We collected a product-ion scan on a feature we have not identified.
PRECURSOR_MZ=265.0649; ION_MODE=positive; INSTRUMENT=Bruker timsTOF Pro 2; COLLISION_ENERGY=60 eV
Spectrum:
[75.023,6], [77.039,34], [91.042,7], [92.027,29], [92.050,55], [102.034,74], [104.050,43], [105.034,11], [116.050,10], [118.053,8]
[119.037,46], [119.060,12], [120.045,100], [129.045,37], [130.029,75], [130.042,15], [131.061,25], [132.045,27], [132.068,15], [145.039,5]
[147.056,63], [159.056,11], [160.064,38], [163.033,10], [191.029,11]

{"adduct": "[M+H]+", "formula": "C12H12N2O3S", "smiles": "CC(SCc1nc2ccccc2c(=O)[nH]1)C(=O)O"}
